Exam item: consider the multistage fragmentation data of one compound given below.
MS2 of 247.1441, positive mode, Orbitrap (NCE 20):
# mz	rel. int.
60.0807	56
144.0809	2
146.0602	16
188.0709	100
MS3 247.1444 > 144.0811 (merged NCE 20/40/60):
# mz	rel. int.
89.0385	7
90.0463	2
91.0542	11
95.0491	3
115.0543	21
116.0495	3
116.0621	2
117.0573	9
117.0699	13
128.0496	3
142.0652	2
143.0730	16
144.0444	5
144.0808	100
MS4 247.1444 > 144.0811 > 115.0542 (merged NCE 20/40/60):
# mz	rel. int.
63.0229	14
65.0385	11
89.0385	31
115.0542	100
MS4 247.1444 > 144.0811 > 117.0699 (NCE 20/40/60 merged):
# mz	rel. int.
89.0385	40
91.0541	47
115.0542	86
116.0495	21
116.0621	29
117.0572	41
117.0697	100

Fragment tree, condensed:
C14H19N2O2+ -(C4H9NO2)-> C10H10N+ -(CH3N)-> C9H7+
C14H19N2O2+ -(C4H9NO2)-> C10H10N+ -(CHN)-> C9H9+
adduct: [M]+
formula: C14H19N2O2+
smiles: C[N+](C)(C)C(Cc1c[nH]c2ccccc12)C(=O)O
name: Hypaphorine
reported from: Erythrina suberosa, Pisolithus tinctorius, Pisolithus arhizus and 10 more
